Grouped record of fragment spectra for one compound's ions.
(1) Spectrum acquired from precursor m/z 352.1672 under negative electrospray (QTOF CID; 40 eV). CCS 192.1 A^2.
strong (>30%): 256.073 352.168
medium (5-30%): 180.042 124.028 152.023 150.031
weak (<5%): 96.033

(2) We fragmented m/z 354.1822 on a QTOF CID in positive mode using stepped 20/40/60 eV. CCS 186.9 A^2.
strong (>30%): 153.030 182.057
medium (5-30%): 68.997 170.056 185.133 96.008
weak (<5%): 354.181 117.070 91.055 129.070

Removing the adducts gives 353.1745 from 352.1672 as [M-H]-, 353.1749 from 354.1822 as [M+H]+.
Formula	C20H23N3O3
Fragments	from the [M-H]- precursor, 256.073 C13H10N3O3-; 180.042 C7H6N3O3-; 152.023 C6H4N2O3-; 150.031 C6H4N3O2-; 124.028 C5H4N2O2-
Smiles	Cn1c(=O)[nH]cc(C(=O)N2CC3(CCCCC3)C2c2ccccc2)c1=O
